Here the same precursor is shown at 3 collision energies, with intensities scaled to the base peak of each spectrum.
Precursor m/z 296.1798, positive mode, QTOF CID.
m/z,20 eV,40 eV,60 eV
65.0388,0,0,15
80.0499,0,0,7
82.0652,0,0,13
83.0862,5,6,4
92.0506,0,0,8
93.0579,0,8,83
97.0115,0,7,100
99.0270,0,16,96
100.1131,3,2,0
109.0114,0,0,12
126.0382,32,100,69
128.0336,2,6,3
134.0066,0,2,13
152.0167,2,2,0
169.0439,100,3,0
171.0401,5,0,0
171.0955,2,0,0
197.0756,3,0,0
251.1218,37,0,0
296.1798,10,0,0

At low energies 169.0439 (C7H9N2OS+) dominates the spectrum; 97.0115 (C5H5S+) does so at high energies.
1. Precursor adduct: [M+H]+
2. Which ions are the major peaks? 251.1218 C13H19N2OS+, 169.0439 C7H9N2OS+, 134.0066 C7H4NS+, 126.0382 C6H8NS+, 109.0114 C6H5S+, 99.0270 C5H7S+, 97.0115 C5H5S+, 93.0579 C6H7N+
3. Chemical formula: C15H25N3OS
4. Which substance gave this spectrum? 3-(2-cyclopropylpropan-2-yl)-1-[2-(dimethylamino)-2-(thiophen-2-yl)ethyl]urea
5. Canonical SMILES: CN(C)C(CNC(=O)NC(C)(C)C1CC1)c1cccs1
